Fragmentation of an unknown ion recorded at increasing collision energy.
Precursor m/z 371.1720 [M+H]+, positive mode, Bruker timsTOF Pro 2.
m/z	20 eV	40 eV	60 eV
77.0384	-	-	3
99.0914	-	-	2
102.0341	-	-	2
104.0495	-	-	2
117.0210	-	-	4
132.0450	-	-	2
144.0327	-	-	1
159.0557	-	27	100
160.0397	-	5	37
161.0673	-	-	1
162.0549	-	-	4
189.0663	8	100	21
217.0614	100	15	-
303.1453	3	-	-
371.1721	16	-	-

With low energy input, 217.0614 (C11H9N2O3+) is the prominent product ion; with high energy input, 159.0557 (C9H7N2O+) is.
{"fragments": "217.0614 C11H9N2O3+; 189.0663 C10H9N2O2+; 160.0397 C9H6NO2+; 159.0557 C9H7N2O+", "formula": "C19H22N4O4", "name": "3-[2-(4-cyclopropanecarbonylpiperazin-1-yl)-2-oxoethyl]-7-methoxy-3,4-dihydroquinazolin-4-one", "smiles": "C(=O)(Cn1cnc2cc(OC)ccc2c1=O)N1CCN(C(=O)C2CC2)CC1"}
